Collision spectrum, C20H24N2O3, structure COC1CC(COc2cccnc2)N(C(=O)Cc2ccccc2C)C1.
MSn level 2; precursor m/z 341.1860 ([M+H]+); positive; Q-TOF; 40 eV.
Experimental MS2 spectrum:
peak 82.0655 10 (C5H8N+)
peak 105.0703 15 (C8H9+)
peak 114.0918 10 (C6H12NO+)
peak 246.1503 100 (C15H20NO2+)
CCS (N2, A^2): 173.6
